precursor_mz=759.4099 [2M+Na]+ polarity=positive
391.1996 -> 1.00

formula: C22H28N2O3
instrument: Bruker timsTOF Pro 2
collision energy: 60 eV
ccs: 268.9
